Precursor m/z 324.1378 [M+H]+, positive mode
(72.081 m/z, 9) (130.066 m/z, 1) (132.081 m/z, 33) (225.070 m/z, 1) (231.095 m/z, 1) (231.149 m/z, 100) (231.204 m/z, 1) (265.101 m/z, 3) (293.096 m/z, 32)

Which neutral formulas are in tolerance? C15H21N3O3S (+0.5 ppm), C15H19ClFN5 (-2.4 ppm), C12H22FN3O4S (-3.0 ppm), C9H22N7O2PS (+3.7 ppm); 19 CHNOPSFCl formulas within 5 ppm
Formula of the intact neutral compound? C15H21N3O3S
Fragment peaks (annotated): 293.096 C14H17N2O3S+; 231.149 C14H19N2O+; 132.081 C9H10N+
Output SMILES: CNS(=O)(=O)N1Cc2ccccc2CC1C(=O)N1CCCC1
MS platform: Orbitrap ID-X
CE: NCE 20%
